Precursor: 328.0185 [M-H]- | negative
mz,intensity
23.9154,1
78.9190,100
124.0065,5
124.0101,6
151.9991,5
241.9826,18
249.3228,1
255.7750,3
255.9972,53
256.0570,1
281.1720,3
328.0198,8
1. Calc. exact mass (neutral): 329.0263
2. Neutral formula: C13H16BrNO4
3. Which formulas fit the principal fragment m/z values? 255.9972 C10H11BrNO2-, 241.9826 C9H9BrNO2-, 78.9190 Br-
4. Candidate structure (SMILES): CCN(CCC(=O)O)C(=O)c1ccc(Br)cc1OC
5. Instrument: Bruker timsTOF Pro 2
6. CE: 20/40/60 eV combined
7. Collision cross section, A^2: 178.8
